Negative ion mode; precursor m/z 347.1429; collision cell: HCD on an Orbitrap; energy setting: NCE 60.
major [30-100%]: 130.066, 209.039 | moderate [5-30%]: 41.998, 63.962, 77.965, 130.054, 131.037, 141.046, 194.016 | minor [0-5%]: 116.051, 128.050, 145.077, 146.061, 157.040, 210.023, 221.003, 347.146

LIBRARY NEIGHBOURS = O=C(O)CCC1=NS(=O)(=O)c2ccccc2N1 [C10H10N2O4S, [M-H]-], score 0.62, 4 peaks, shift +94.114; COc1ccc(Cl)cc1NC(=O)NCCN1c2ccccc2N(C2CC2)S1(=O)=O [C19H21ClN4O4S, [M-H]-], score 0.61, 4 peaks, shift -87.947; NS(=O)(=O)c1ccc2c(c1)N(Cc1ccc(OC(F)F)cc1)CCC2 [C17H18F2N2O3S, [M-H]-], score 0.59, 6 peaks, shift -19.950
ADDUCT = [M-H]-
FORMULA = C18H24N2O3S
PRECURSOR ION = C18H23N2O3S-
RDBE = 8
GROUPS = amide; sulfonamide; benzene ring; indole
SMILES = c12ccccc1n(C)cc2S(=O)(=O)NC(=O)CCCC1CCCC1
